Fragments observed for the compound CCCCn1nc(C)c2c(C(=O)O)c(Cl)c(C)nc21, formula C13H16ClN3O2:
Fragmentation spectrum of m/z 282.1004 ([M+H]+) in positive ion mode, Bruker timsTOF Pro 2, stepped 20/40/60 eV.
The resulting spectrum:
+++, above 30% of base peak | 226.0382; 282.1011
++, 5-30% | 146.0718; 154.0425; 170.0373; 182.0482; 198.0408
+, below 5% | 118.0656
Collision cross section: 164.5
